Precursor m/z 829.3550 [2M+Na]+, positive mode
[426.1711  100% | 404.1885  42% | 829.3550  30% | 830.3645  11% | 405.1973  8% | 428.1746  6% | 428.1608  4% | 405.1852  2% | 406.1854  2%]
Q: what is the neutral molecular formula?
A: C22H29NO4S
Q: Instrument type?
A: Bruker timsTOF Pro 2
Q: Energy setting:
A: 20 eV
Q: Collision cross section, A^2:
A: 273.9
